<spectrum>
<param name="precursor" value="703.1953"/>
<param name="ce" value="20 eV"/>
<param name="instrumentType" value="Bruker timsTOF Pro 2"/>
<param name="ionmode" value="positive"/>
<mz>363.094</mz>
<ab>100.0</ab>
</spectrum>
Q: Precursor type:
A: [2M+Na]+
Q: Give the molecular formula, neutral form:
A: C16H15F3N2O3
Q: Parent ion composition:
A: C32H30F6N4NaO6+
